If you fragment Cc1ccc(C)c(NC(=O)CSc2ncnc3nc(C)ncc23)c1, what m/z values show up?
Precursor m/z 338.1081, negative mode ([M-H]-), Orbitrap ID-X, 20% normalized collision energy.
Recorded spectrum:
m/z (Th);abundance
264.1242;100
177.0231;51
161.0460;20
191.0387;18
338.1070;3
